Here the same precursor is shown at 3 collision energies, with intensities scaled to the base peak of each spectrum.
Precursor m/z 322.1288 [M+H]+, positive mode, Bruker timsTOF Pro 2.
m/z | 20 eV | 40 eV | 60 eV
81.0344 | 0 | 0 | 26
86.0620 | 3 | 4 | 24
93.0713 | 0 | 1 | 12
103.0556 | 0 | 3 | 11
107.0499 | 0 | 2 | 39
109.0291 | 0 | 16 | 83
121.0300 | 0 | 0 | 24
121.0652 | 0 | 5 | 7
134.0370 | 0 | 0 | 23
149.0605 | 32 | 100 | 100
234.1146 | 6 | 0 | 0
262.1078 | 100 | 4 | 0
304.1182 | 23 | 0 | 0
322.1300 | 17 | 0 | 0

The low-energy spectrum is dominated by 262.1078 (C14H16NO4+), the high-energy spectrum by 149.0605 (C9H9O2+).
Fragments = 304.1182 C16H18NO5+; 262.1078 C14H16NO4+; 149.0605 C9H9O2+; 134.0370 C8H6O2+; 121.0300 C7H5O2+; 109.0291 C6H5O2+; 107.0499 C7H7O+; 103.0556 C8H7+
Formula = C16H19NO6
Smiles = CC1Oc2ccccc2OC1C(=O)N1CCOCC1CC(=O)O
